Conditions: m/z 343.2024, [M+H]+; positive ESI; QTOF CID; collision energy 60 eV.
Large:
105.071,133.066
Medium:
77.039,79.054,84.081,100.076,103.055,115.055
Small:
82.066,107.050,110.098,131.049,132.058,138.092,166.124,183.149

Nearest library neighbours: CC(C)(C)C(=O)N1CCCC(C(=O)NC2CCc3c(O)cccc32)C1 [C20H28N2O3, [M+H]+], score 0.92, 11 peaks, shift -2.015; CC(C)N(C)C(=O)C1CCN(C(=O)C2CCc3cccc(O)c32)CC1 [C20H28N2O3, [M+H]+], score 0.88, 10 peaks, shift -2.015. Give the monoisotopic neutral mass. 342.1943. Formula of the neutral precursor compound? C20H26N2O3. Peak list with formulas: 133.066 C9H9O+, 115.055 C9H7+, 105.071 C8H9+, 103.055 C8H7+, 100.076 C5H10NO+, 84.081 C5H10N+, 79.054 C6H7+, 77.039 C6H5+. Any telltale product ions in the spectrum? 84.081 = tetrahydropyridinium (piperidine type); 77.039 = phenyl. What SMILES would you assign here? O=C(C1CCc2cccc(O)c21)N1CCC(N2CCCCC2=O)CC1.
